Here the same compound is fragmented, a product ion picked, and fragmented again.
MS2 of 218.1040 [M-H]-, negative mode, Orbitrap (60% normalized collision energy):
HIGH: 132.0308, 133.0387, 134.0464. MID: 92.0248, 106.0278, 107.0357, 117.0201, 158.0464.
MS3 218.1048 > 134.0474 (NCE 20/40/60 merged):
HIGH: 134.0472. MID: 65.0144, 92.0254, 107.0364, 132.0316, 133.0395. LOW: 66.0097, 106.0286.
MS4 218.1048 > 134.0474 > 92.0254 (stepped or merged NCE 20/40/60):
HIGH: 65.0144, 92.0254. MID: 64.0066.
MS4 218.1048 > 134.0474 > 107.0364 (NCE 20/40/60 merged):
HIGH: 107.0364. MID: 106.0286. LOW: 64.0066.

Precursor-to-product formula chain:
C10H12N5O- -(C5H8O)-> C5H4N5- -(CH2N2)-> C4H2N3-
C10H12N5O- -(C5H8O)-> C5H4N5- -(CHN)-> C4H3N4-
FORMULA	C10H13N5O
SMILES	n1cnc2nc[nH]c2c1NCC=C(C)CO
NAME	trans-Zeatin
